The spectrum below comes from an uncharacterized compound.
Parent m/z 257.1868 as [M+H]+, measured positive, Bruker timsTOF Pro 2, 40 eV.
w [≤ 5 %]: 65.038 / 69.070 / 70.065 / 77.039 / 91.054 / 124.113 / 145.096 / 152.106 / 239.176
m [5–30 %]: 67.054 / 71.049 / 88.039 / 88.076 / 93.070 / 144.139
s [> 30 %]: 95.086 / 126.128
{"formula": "C13H24N2O3", "smiles": "CN(CC1CCCCC1O)C(=O)NC1CCOC1", "name": "1-[(2-hydroxycyclohexyl)methyl]-1-methyl-3-(oxolan-3-yl)urea"}
